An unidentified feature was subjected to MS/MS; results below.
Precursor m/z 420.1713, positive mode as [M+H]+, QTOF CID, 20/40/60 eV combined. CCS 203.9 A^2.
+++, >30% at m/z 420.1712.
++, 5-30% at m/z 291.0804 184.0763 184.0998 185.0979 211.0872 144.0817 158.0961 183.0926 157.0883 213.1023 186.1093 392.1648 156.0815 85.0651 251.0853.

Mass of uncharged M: 419.1627. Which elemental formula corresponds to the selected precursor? C19H26N5O4S+. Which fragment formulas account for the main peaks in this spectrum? 211.0872 C13H11N2O+, 183.0926 C12H11N2+, 85.0651 C5H9O+. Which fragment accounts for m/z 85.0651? C5H9O+. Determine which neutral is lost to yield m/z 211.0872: C6H15N3O3S. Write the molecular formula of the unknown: C19H25N5O4S. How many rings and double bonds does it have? 10. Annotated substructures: amide; sulfonamide; benzene ring. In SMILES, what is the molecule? Cc1c(C(=O)NCC2CCCO2)nnn1-c1cccc2c1CCN(S(C)(=O)=O)C2.
